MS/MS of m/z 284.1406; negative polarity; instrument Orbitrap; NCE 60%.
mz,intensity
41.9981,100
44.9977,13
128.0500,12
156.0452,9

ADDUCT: [M-H]-
PRECURSOR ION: C16H18N3O2-
FRAGMENTS: 156.0452 C10H6NO-, 128.0500 C9H6N-, 41.9981 CNO-
DIAGNOSTIC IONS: 41.9981 = cyanate
FORMULA: C16H19N3O2
RDBE: 9
SMILES: CCc1nn(C)cc1C(=O)NC1c2ccccc2CC1O
